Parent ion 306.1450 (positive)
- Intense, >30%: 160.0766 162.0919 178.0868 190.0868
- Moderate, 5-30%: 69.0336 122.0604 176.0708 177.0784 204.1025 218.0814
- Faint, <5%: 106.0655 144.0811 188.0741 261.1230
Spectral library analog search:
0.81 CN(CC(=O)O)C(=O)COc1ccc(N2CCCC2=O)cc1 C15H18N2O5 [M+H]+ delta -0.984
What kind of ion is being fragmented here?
[M+H]+
Top-ranked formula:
C15H19N3O4
Predicted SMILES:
c1cc(N2CCCC2=O)ccc1OCC(=O)NC(C)C(N)=O
Instrument:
Bruker timsTOF Pro 2
CE:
40 eV
Collision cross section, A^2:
163.2
